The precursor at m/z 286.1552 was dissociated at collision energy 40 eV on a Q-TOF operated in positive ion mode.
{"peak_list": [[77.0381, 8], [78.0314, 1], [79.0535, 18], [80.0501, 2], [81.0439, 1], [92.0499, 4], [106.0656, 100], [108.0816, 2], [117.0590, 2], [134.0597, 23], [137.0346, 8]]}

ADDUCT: [M+H]+
FORMULA: C16H19N3O2
PRECURSOR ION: C16H20N3O2+
FRAGMENTS: 134.0597 C8H8NO+, 106.0656 C7H8N+, 77.0381 C6H5+
RDBE: 9
NAME: 1-cyclopropyl-N-[2-(propan-2-yloxy)pyridin-3-yl]-1H-pyrrole-2-carboxamide
SMILES: CC(C)Oc1ncccc1NC(=O)c1cccn1C1CC1
